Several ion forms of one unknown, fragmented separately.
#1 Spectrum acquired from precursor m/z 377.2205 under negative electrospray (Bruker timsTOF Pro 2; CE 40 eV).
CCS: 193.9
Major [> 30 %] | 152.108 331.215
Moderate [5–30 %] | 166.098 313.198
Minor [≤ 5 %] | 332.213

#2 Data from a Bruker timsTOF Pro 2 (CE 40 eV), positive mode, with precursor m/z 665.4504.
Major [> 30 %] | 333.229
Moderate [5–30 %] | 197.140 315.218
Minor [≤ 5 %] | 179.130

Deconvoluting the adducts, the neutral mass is 332.2223 from 377.2205 as [M+HCOO]-; 332.2216 from 665.4504 as [2M+H]+.
Formula	C18H28N4O2
Fragments	from the [M+HCOO]- precursor, 331.215 C18H27N4O2-; 166.098 C8H12N3O-; 152.108 C9H14NO-
Smiles	OC1CC(c2nncn2C)CC1CNC(=O)C1CCC2(CC1)CC2
